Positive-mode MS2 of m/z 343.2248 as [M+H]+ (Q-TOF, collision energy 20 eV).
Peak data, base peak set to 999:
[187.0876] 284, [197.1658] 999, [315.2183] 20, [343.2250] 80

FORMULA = C18H26N6O
SMILES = CC1CN(C(=O)CCCn2nnc(-c3ccccc3)n2)CC1(C)CN
NAME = 1-[(3R,4S)-3-(aminomethyl)-3,4-dimethylpyrrolidin-1-yl]-4-(5-phenyl-2H-1,2,3,4-tetrazol-2-yl)butan-1-one
